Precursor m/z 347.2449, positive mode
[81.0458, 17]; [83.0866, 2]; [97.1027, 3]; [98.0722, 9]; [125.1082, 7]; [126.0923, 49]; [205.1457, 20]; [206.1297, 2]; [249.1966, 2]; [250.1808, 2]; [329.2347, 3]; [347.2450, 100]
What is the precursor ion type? [M+H]+. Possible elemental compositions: C19H30N4O2 (+2.2 ppm), C12H27FN10O (+6.6 ppm), C24H30N2 (-9.5 ppm); 18 CHNOPSFCl formulas within 10 ppm. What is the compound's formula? C19H30N4O2. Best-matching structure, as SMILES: O=C(CC1CCCCC1)NC1CCC(C(=O)NCc2ncc[nH]2)CC1. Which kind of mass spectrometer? Bruker timsTOF Pro 2. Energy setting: stepped 20/40/60 eV. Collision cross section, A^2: 188.3.
